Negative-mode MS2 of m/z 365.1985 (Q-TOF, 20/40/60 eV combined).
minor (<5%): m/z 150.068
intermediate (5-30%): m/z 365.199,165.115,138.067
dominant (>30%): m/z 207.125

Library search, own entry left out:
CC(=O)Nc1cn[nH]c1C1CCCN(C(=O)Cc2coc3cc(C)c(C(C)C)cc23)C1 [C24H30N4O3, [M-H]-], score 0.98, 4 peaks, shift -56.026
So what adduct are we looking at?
[M-H]-
Formula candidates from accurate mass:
C21H26N4O2 (+0.5 ppm), C13H30N6O4S (+2.3 ppm), C19H31N2O3P (-4.0 ppm); 39 CHNOPSFCl formulas within 10 ppm
What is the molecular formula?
C21H26N4O2
Neutral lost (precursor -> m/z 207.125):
C11H10O
Any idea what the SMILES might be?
c1(C2CCCN(C(=O)C3CCCc4ccccc43)C2)[nH]ncc1NC(C)=O
